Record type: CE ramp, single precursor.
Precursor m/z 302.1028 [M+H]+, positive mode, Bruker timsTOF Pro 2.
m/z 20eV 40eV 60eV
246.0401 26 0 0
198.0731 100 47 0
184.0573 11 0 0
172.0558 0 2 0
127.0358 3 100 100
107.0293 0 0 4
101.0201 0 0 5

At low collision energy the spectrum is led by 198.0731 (C10H10F2NO+); at high energy, 127.0358 (C7H5F2+) takes over.
- Assign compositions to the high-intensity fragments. 246.0401 C10H10F2NO2S+; 198.0731 C10H10F2NO+; 184.0573 C9H8F2NO+; 127.0358 C7H5F2+
- What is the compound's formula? C14H17F2NO2S
- Elucidated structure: CC1(C)CS(=O)CCN1C(=O)Cc1c(F)cccc1F
